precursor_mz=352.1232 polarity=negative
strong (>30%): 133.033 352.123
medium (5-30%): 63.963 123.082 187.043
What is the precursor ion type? [M-H]-. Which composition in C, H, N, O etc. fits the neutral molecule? C17H23NO5S. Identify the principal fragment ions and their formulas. 133.033 C5H9O2S-; 123.082 C8H11O-; 63.963 O2S-. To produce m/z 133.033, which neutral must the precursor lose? C12H13NO3. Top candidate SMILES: O=C(CCS(=O)(=O)C1CCCC1)Nc1ccc2c(c1)OCCCO2. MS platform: Bruker timsTOF Pro 2. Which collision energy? stepped 20/40/60 eV. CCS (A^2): 185.2.
